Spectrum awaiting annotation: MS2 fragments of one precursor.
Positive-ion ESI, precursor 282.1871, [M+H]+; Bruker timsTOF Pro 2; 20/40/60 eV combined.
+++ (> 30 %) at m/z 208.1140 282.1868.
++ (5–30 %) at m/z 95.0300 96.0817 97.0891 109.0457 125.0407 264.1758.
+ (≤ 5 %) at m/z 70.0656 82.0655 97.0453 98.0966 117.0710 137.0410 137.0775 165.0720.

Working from [M+H]+: M = 282.1871 - 1.0073 = 281.1798 Da.
For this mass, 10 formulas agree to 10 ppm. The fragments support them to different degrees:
C9H24FN7S +0.1 ppm, 73%
C16H24FNO2 +2.5 ppm, 100%
C19H23NO +6.6 ppm, 85%
C9H21F2N7O +8.0 ppm, 90%
Highest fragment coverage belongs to C16H24FNO2, which deviates by +2.5 ppm and has RDBE 5.
The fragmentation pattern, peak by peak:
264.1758 C16H23FNO+, loss of water (H2O)
208.1140 C12H15FNO+, loss of C4H10O
125.0407 C7H6FO+, loss of C9H19NO
109.0457 C7H6F+, loss of C9H19NO2; fluorobenzyl
97.0891 C6H11N+, loss of C10H14FO2
96.0817 C6H10N+, loss of C10H15FO2
95.0300 C6H4F+, loss of C10H21NO2
It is 4-[4-(3-fluorophenoxy)piperidin-1-yl]-2-methylbutan-2-ol, C16H24FNO2; SMILES string CC(C)(O)CCN1CCC(Oc2cccc(F)c2)CC1.
